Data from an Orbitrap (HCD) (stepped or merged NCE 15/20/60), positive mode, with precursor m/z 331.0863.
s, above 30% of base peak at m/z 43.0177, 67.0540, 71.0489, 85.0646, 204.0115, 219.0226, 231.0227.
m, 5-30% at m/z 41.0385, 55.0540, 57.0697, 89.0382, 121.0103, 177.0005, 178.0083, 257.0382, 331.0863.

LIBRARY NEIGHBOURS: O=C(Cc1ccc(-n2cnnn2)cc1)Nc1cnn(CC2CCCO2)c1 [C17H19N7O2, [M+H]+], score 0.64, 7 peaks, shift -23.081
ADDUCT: [M+H]+
FORMULA: C15H14N4O3S
PRECURSOR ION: C15H15N4O3S+
FRAGMENTS: 85.0646 C5H9O+, 71.0489 C4H7O+, 67.0540 C5H7+, 57.0697 C4H9+, 43.0177 C2H3O+
GROUPS: benzene ring
SMILES: O=c1cc(Sc2nnnn2CC2CCCO2)c2ccccc2o1
